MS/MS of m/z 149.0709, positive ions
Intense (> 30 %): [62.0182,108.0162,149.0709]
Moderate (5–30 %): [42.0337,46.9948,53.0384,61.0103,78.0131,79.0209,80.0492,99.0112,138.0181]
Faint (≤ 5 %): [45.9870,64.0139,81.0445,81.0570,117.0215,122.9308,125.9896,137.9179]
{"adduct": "[M+H-H2O]+", "neutral_mass": "166.0742", "candidate_formulas": "C8H10N2O2 (-0.2 ppm)", "formula": "C8H10N2O2", "smiles": "Cn1nc(C(=O)O)cc1C1CC1", "instrument": "Orbitrap ID-X", "collision_energy": "NCE 20"}
